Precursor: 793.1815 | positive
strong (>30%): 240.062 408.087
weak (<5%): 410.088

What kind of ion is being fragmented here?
[2M+Na]+
What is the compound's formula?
C18H18F3NO3S
MS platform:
Bruker timsTOF Pro 2
CE:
60 eV
Collision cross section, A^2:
248.2
